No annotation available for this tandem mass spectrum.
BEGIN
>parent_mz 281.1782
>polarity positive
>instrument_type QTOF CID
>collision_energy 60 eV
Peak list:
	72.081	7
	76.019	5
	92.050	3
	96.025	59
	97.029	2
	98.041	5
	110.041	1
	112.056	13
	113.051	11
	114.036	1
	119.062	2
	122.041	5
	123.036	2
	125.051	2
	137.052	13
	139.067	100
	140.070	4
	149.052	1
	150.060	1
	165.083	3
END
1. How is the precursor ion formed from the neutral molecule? [M+H]+
2. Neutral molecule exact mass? 280.1699
3. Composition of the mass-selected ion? C14H22FN4O+
4. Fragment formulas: 139.067 C7H8FN2+, 137.052 C7H6FN2+, 96.025 C5H3FN+
5. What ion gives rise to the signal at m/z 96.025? C5H3FN+
6. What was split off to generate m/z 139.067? C7H14N2O
7. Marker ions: 72.081 = valine immonium
8. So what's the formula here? C14H21FN4O
9. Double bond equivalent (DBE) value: 6
10. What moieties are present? amide; primary amine; aniline nitrogen; pyridine; piperazine; aryl fluoride
11. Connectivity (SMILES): CC(C)C(N)C(=O)N1CCN(c2ccc(F)cn2)CC1
